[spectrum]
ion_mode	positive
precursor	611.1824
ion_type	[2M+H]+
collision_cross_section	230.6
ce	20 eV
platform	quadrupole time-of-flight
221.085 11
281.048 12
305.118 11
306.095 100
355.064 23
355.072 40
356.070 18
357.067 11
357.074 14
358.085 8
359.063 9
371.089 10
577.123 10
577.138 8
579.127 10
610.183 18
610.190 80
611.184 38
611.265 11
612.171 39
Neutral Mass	305.0886
Formula	C16H16FNO2S
Groups	amide, benzene ring, aryl fluoride
Smiles	Cc1c(CS(C)=O)cccc1NC(=O)c1cccc(F)c1
